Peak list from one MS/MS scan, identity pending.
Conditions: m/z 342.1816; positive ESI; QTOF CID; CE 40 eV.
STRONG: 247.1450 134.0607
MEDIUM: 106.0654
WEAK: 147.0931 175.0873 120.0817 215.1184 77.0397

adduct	[M+H]+
neutral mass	341.1739
formula	C19H23N3O3
groups	amide, methoxy, pyridine, pyrrolidine
smiles	CCc1cncc(C(=O)N2CC(OC)CC2COc2cccnc2)c1
